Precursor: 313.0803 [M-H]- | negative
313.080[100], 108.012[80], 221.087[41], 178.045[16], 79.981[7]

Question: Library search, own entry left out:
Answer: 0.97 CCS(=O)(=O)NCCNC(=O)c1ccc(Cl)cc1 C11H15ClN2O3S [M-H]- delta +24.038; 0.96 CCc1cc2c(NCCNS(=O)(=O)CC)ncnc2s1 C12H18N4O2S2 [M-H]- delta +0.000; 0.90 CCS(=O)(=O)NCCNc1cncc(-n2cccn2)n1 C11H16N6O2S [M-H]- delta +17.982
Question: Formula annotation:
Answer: C12H18N4O2S2
Question: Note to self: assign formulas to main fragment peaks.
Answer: 221.087 C10H13N4S-; 178.045 C8H8N3S-; 108.012 C2H6NO2S-; 79.981 H2NO2S-
Question: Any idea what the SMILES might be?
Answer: CCS(=O)(=O)NCCNc1nc(C)nc2scc(C)c12
Question: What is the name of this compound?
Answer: N-[2-({2,5-dimethylthieno[2,3-d]pyrimidin-4-yl}amino)ethyl]ethane-1-sulfonamide
Question: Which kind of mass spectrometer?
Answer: Bruker timsTOF Pro 2
Question: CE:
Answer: 20 eV
Question: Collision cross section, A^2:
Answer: 170.5
